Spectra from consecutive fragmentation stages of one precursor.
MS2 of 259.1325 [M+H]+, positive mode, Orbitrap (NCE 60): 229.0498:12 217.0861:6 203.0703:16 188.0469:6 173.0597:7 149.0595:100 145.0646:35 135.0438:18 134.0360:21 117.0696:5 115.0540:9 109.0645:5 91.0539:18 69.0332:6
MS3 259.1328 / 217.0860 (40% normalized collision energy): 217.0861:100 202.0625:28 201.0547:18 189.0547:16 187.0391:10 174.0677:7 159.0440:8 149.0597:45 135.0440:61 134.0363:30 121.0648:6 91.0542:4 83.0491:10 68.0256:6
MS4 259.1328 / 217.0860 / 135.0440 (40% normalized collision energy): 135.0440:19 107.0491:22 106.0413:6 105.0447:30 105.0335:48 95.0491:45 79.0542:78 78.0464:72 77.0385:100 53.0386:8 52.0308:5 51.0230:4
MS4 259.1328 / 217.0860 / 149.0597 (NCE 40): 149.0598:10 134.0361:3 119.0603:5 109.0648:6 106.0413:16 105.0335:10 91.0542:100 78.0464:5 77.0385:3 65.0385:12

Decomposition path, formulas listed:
C16H19O3+, minus C3H6 gives C13H13O3+, minus C4H4O gives C9H9O2+
Question: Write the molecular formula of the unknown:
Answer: C16H18O3
Question: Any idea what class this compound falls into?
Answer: Organoheterocyclic compounds > Benzopyrans > 1-benzopyrans
Question: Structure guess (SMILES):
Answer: C=CC(C)(C)c1c(OC)oc2cccc(C)c2c1=O
Question: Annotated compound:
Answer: 2-Methoxy-5-methyl-3-(2-methylbut-3-en-2-yl)chromen-4-one
